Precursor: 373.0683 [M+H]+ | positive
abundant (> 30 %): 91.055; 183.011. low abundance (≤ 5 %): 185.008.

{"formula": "C18H16N2O3S2", "diagnostic_ions": "91.055 = benzyl/tropylium", "smiles": "N(C(=O)c1ccccc1S(C)(=O)=O)=c1sccn1Cc1ccccc1", "instrument": "Bruker timsTOF Pro 2", "collision_energy": "40 eV", "ccs": "178.6"}
